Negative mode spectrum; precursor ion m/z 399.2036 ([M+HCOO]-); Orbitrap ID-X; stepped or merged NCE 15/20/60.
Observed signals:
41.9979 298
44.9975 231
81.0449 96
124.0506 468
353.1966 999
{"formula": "C20H26N4O2", "smiles": "c1ccccc1C1(O)CCN(C(=O)c2cc(C)[nH]n2)CC1N1CCCC1", "name": "1-(3-METHYL-1H-PYRAZOLE-5-CARBONYL)-4-PHENYL-3-(PYRROLIDIN-1-YL)PIPERIDIN-4-OL"}
